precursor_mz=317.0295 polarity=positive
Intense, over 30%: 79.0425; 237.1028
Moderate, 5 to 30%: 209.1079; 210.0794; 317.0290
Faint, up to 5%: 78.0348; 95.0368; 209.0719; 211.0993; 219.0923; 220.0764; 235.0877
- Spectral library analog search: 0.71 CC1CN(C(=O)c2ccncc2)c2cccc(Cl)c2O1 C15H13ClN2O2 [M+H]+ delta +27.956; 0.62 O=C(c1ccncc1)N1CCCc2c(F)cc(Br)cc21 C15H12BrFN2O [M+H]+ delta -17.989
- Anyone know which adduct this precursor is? [M+H]+
- Composition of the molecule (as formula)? C15H13BrN2O
- What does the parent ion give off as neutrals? BrH (hydrogen bromide) to 237.1028
- Best-matching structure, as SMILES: C1CCc2cc(Br)c(NC(=O)c3cccnc3)cc21
- Molecule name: N-(6-bromo-2,3-dihydro-1H-inden-5-yl)pyridine-3-carboxamide
- Instrument: Bruker timsTOF Pro 2
- CE: 40 eV
- Collision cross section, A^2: 171.7
